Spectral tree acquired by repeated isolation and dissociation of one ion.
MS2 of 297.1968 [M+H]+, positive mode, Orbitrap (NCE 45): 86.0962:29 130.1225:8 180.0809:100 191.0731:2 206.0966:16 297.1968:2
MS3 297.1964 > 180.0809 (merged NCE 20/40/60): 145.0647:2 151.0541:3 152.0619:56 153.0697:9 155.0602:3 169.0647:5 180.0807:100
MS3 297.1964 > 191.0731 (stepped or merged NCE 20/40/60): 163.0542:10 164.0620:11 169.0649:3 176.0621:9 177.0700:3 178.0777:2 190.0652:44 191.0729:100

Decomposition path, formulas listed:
C19H25N2O+ -(C6H15NO)-> C13H10N+
C19H25N2O+ -(C5H16NO)-> C14H9N+
FORMULA	C19H24N2O
SMILES	CCN(CC)CC(O)Cn1c2ccccc2c2ccccc21
